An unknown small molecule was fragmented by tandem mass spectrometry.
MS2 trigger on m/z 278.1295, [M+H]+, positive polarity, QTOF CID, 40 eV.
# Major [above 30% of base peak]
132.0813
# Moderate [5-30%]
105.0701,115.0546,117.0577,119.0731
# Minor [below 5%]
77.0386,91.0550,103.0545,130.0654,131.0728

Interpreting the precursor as [M+H]+ gives M = 278.1295 - 1.0073, i.e. 277.1222 Da.
Note: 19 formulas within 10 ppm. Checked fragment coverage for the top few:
C14H16FN3O2 -1.6 ppm, 100%
C17H15N3O +2.6 ppm, 100%
C15H20NO2P -3.4 ppm, 100%
C10H12FN9 +8.1 ppm, 100%
Fragment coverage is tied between C17H15N3O and C10H12FN9; the assignment is C17H15N3O (+2.6 ppm, RDBE 12).
Breaking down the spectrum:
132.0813 C9H10N+, loss of C8H6N2O
119.0731 C8H9N+, loss of C9H7N2O
117.0577 C8H7N+, loss of C9H9N2O
115.0546 C9H7+, loss of C8H9N3O
105.0701 C8H9+, loss of C9H7N3O
ID: N#Cc1cccc(NC(=O)CN2CCc3ccccc32)c1  FORMULA: C17H15N3O
